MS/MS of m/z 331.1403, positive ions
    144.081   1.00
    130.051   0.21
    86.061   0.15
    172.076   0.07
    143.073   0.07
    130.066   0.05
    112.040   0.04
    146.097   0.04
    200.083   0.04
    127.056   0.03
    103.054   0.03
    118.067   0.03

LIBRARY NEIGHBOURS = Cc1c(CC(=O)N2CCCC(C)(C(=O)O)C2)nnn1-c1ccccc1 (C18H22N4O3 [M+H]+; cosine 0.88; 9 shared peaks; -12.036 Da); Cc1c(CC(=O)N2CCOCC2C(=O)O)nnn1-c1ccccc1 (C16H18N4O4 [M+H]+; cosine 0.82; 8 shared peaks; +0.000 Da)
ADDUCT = [M+H]+
CANDIDATE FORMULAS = C16H18N4O4 (+0.7 ppm), C18H25Cl2F (+3.9 ppm), C13H25ClF2N2OS (-4.2 ppm), C14H17F3N4O2 (+8.1 ppm); 57 CHNOPSFCl formulas within 10 ppm
FORMULA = C16H18N4O4
FRAGMENTS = 200.083 C11H10N3O+; 130.051 C5H8NO3+; 112.040 C5H6NO2+; 86.061 C4H8NO+
NAME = 4-[2-(5-methyl-1-phenyl-1H-1,2,3-triazol-4-yl)acetyl]morpholine-2-carboxylic acid
SMILES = Cc1c(CC(=O)N2CCOC(C(=O)O)C2)nnn1-c1ccccc1
INSTRUMENT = Bruker timsTOF Pro 2
COLLISION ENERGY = 40 eV
CCS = 174.0
